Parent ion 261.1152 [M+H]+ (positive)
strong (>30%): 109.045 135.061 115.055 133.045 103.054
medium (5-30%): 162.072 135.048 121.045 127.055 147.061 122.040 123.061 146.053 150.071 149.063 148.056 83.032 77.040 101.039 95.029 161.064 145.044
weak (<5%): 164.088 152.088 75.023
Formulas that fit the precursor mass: C13H13FN4O (+2.2 ppm), C7H15F3N4O3 (-6.5 ppm), C8H19F2N2O3P (-8.5 ppm); 19 CHNOPSFCl formulas within 10 ppm. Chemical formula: C13H13FN4O. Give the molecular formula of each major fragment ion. 135.061 C9H8F+, 133.045 C9H6F+, 115.055 C9H7+, 109.045 C7H6F+, 103.054 C8H7+. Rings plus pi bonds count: 9. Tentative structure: c1ccc(F)cc1C1(NC(=O)Cn2ccnn2)CC1. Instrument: Bruker timsTOF Pro 2. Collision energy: 40 eV. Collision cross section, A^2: 162.8.
